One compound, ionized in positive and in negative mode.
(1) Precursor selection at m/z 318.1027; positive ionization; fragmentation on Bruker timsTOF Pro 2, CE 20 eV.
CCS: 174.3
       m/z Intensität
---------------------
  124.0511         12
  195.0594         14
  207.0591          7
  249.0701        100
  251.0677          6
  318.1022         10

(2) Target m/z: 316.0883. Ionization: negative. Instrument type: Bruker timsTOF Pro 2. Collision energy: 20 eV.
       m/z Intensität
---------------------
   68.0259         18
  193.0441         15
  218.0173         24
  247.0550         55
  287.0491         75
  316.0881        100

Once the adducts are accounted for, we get 317.0954 from 318.1027 as [M+H]+, 317.0956 from 316.0883 as [M-H]-.
1. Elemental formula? C14H15N5O2S
2. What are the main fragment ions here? from the [M+H]+ precursor, 249.0701 C12H13N2O2S+; 207.0591 C10H11N2OS+; 195.0594 C9H11N2OS+; 124.0511 C5H6N3O+
3. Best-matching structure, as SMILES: CCOc1ccc2nc(NC(=O)CCn3cncn3)sc2c1
4. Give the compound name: N-(6-ethoxy-1,3-benzothiazol-2-yl)-3-(1H-1,2,4-triazol-1-yl)propanamide
